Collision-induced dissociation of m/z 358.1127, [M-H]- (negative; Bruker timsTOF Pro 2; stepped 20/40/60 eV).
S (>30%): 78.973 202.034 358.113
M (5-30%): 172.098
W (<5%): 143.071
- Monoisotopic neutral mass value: 359.1203
- Annotated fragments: 202.034 C8H9FNO2S-; 172.098 C8H14NO3-; 78.973 HNO2S-
- Composition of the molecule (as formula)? C16H22FNO5S
- Structure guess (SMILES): C(NS(=O)(=O)Cc1ccc(C)c(F)c1)C(C(=O)O)C1CCOCC1
